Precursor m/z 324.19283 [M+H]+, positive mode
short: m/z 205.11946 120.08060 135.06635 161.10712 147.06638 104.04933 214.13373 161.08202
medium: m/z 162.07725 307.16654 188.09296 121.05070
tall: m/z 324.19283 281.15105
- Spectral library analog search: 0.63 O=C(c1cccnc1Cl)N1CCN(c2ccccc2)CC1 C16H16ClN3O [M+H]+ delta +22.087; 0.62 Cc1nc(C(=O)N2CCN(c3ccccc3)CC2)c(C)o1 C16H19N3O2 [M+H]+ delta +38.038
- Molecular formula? C17H21N7
- Characteristic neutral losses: H3N (ammonia) to 307.16654
- Connectivity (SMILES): c1nn(CCN)c2ncnc(N3CCN(c4ccccc4)CC3)c12
- Which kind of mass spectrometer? Orbitrap ID-X
- Energy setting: stepped or merged NCE 20/45/60
